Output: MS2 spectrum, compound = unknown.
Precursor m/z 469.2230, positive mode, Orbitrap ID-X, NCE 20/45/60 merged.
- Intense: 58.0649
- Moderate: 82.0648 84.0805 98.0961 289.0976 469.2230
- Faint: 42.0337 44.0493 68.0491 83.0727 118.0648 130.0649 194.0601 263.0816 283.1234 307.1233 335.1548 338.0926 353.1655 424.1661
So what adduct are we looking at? [M+H]+. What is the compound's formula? C28H28N4O3. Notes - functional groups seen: imide; tertiary amine; benzene ring; indole. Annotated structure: CN(C)CC1CCn2cc(c3ccccc32)C2=C(C(=O)NC2=O)c2cn(c3ccccc23)CCO1. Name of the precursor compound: Ruboxistaurin.
